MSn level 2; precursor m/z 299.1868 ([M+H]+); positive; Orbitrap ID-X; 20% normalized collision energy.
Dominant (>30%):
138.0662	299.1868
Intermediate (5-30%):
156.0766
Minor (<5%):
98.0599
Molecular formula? C17H22N4O
Exercise: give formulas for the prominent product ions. 138.0662 C6H8N3O+
Degrees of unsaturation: 9
Inferred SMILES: CCn1nc(C)c(C(=O)N2CCCCCc3ccccc32)n1
